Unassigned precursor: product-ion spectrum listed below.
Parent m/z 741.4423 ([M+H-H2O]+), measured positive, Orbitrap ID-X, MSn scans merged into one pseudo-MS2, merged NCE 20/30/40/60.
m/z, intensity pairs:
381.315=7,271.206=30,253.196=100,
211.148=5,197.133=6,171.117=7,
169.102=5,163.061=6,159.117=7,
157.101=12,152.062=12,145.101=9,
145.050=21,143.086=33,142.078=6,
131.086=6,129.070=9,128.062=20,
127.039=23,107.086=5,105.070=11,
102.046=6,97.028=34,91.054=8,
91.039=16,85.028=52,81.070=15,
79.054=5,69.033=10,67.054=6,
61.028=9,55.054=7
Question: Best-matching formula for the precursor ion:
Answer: C39H65O13+
Question: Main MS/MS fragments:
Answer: 271.206 C19H27O+; 253.196 C19H25+; 145.050 C6H9O4+; 143.086 C11H11+; 128.062 C10H8+; 127.039 C6H7O3+; 97.028 C5H5O2+; 85.028 C4H5O2+
Question: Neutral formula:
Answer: C39H66O14
Question: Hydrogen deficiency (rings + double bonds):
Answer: 7
Question: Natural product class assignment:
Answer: Terpenoids / Steroids
Question: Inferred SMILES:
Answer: CC(C)CCC1(O)OC2C(O)C3C4CCC5CC(OC6OC(CO)C(O)C(O)C6OC6OC(CO)C(O)C(O)C6O)CCC5(C)C4CCC3(C)C2C1C
Question: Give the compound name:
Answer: Anemarrhenasaponin I
